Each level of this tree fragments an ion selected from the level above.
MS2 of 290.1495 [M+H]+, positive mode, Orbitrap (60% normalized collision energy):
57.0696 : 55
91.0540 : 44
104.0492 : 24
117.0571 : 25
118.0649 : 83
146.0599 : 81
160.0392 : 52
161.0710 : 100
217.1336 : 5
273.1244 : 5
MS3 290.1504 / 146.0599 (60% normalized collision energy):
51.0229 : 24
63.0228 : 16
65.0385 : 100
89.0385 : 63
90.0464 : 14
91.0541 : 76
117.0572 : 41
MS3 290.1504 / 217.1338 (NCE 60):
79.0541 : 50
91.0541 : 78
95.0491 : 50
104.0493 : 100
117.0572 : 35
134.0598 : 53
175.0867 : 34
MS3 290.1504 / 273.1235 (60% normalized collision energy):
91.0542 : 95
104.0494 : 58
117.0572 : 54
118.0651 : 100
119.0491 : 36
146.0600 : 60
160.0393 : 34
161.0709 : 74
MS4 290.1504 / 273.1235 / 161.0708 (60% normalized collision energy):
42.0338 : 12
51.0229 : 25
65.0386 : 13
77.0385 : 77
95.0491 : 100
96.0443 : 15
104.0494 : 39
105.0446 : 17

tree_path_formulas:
C15H20N3O3+, minus C6H12N2O2 gives C9H8NO+
C15H20N3O3+, minus C2H3NO2 gives C13H17N2O+
C15H20N3O3+, minus H3N gives C15H17N2O3+, minus C6H8O2 gives C9H9N2O+
1. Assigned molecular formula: C15H19N3O3
2. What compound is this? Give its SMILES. Cc1ccc(C(N)=O)cc1N1C(=O)CN(CC(C)C)C1=O
